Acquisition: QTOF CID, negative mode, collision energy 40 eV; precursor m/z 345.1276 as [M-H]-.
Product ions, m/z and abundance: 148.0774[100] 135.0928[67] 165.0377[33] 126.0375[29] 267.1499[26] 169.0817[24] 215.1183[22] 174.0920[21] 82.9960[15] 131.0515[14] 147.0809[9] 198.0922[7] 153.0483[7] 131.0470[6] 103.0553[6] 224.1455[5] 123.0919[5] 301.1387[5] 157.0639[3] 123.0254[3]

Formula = C18H22N2O3S
Smiles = CC(C)c1nc(C(C)NC(=O)CCc2ccc(C(=O)O)cc2)cs1
Name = 4-[2-({1-[2-(propan-2-yl)-1,3-thiazol-4-yl]ethyl}carbamoyl)ethyl]benzoic acid
